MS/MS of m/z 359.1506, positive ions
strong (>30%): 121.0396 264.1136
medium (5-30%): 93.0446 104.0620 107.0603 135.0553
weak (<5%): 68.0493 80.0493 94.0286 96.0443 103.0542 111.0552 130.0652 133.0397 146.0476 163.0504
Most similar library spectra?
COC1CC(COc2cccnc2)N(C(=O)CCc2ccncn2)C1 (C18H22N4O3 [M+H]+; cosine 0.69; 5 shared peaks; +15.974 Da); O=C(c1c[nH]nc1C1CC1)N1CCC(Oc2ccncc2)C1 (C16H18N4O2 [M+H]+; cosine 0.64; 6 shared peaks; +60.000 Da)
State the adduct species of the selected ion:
[M+H]+
Which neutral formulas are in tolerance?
C21H18N4O2 (+1.0 ppm), C14H24F2O8 (-1.7 ppm), C18H19FN4O3 (-2.2 ppm); 42 CHNOPSFCl formulas within 5 ppm
What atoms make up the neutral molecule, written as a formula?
C21H18N4O2
Elemental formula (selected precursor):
C21H19N4O2+
Q: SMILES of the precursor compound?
Nc1ncccc1-c1cc(Cc2ccc(COc3ccccn3)cc2)no1
Instrument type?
Orbitrap ID-X
Energy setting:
stepped or merged NCE 15/20/60
